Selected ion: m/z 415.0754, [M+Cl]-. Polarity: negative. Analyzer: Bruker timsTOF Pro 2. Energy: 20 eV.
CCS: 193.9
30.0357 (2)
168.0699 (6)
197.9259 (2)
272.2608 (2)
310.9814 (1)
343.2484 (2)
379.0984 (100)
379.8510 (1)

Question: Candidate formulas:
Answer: C17H18ClFN4O3 (+2.2 ppm), C10H26ClN4O5PS (+2.6 ppm), C20H22F2OS2 (-5.3 ppm); 163 CHNOPSFCl formulas within 10 ppm
Question: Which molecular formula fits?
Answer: C17H18ClFN4O3
Question: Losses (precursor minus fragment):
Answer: ClH (hydrogen chloride) to 379.0984
Question: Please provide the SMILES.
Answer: Cc1c(C(=O)NC2CCC(C(=O)O)CC2)nnn1-c1ccc(F)c(Cl)c1
Question: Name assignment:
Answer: 4-[1-(3-chloro-4-fluorophenyl)-5-methyl-1H-1,2,3-triazole-4-amido]cyclohexane-1-carboxylic acid
